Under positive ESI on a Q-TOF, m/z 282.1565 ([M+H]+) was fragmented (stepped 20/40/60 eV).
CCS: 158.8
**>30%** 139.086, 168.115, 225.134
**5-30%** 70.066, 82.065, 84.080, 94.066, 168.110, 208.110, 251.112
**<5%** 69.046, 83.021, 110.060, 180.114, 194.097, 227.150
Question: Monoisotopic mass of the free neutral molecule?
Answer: 281.1488
Question: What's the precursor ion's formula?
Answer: C12H20N5O3+
Question: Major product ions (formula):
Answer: 251.112 C11H15N4O3+; 225.134 C10H17N4O2+; 208.110 C10H14N3O2+; 168.115 C8H14N3O+; 139.086 C7H11N2O+; 84.080 C5H10N+; 82.065 C5H8N+; 70.066 C4H8N+
Question: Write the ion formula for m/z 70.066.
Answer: C4H8N+
Question: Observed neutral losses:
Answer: CH5N (methylamine) to 251.112
Question: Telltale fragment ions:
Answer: 84.080 = tetrahydropyridinium (piperidine type)
Question: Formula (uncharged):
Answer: C12H19N5O3
Question: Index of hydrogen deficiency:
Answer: 6
Question: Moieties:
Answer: amide, urea, piperidine
Question: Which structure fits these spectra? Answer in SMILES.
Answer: CNC(=O)NCC(=O)N1CCCC(c2nc(C)no2)C1
